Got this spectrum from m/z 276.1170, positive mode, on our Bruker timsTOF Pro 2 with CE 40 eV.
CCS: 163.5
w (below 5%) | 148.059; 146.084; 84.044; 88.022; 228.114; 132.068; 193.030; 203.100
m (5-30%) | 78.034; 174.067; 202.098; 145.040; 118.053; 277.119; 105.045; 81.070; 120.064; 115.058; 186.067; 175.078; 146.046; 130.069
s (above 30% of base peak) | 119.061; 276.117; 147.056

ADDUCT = [M+H]+
NEUTRAL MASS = 275.1092
CANDIDATE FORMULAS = C14H17N3OS (+1.8 ppm), C9H12F3N7 (-3.3 ppm), C19H14FN (-4.7 ppm), C11H15F2N3O3 (+5.7 ppm), C9H17F4N3S (+6.5 ppm); 26 CHNOPSFCl formulas within 10 ppm
FORMULA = C14H17N3OS
FRAGMENTS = 147.056 C8H7N2O+, 119.061 C7H7N2+, 78.034 C5H4N+
GROUPS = amide, thioether, pyridine, imidazole
SMILES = CC1CN(C(=O)c2cnc3ccccn23)CC(C)S1
